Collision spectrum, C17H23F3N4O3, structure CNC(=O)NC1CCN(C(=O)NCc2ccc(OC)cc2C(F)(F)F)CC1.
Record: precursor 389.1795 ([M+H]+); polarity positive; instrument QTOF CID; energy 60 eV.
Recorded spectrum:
- high (over 30%): 189.0529 [C9H8F3O+]
- mid (5 to 30%): 84.0809 [C5H10N+], 109.0449, 127.0869 [C6H11N2O+], 139.0555 [C8H8FO+], 141.0516 [C8H7F2+], 159.0421 [C8H6F3+]
- low (up to 5%): 91.0543 [C7H7+], 99.0555 [C4H7N2O+], 146.0341, 174.0295
